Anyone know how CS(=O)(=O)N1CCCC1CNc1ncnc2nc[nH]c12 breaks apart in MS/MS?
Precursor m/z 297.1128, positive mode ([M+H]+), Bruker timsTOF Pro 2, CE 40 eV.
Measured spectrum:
DOMINANT [above 30% of base peak]: 84.081 [C5H10N+] / 149.070 / 136.062 [C5H6N5+] / 162.059 [C6H12NO2S+] / 120.044 / 148.062 [C6H6N5+]
INTERMEDIATE [5-30%]: 108.012 [C2H6NO2S+] / 297.113 [C11H17N6O2S+] / 219.136 [C10H15N6+] / 83.073 [C5H9N+] / 174.078 [C8H8N5+] / 70.066 [C4H8N+] / 188.093 [C9H10N5+] / 160.062 [C7H6N5+] / 82.066 [C5H8N+] / 119.036 [C5H3N4+]
MINOR [below 5%]: 202.109 [C10H12N5+] / 217.120 [C10H13N6+] / 135.054 / 192.124 [C9H14N5+]
